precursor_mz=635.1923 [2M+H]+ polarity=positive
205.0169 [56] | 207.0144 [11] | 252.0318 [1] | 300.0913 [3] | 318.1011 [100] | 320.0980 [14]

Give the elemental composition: C16H16ClN3O2. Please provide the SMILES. O=C(c1cnn(-c2ccccc2Cl)c1)N1CC2CC2(CO)C1. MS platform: Bruker timsTOF Pro 2. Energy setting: 20/40/60 eV combined. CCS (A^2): 249.1.
